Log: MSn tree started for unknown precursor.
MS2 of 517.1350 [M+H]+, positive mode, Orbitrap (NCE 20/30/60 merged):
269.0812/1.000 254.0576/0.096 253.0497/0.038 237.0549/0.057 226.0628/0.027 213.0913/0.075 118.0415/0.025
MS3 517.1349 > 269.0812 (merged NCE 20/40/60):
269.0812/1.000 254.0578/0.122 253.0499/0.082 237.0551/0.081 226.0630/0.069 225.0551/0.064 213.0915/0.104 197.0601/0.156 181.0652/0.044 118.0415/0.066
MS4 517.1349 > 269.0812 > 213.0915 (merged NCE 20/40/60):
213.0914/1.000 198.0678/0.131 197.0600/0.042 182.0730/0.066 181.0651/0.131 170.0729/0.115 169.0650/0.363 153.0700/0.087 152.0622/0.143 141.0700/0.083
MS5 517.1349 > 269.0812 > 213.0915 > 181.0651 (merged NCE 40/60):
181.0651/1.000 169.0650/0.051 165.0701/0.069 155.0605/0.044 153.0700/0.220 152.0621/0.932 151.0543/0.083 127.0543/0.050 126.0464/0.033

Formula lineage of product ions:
C25H25O12+ -(C9H12O8)-> C16H13O4+ -(C2O2)-> C14H13O2+ -(CH4O)-> C13H9O+
Provide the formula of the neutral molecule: C25H24O12. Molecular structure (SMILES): c1cc(-c2coc3cc(OC4OC(COC(=O)CC(=O)O)C(O)C(O)C4O)ccc3c2=O)ccc1OC. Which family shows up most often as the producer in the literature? Fabaceae.
